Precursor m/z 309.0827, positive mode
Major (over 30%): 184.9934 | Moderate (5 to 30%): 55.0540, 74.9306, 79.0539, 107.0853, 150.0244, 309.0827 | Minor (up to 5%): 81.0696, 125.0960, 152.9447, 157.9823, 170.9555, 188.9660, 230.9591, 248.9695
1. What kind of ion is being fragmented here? [M+H]+
2. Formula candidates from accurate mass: C15H17ClN2OS (+1.3 ppm), C8H16F3N2O5P (+1.7 ppm), C13H10F6N2 (+2.0 ppm), C13H22ClO2PS (-4.0 ppm); 34 CHNOPSFCl formulas within 5 ppm
3. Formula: C15H17ClN2OS
4. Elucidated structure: c1cc2nc(NC(=O)CCC3CCCC3)sc2cc1Cl
5. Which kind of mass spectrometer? Orbitrap ID-X
6. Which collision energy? merged NCE 20/30/60
